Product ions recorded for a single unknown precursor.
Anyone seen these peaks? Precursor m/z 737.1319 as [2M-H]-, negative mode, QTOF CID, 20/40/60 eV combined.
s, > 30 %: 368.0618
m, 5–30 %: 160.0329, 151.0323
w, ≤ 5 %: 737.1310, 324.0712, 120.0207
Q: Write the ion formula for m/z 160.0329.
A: C5H4F2N3O-
Q: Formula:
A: C16H14ClF2N3O3
Q: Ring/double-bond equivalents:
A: 10
Q: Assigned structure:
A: O=C(O)C1CN(C(=O)c2cnn(C(F)F)c2)CC1c1ccc(Cl)cc1
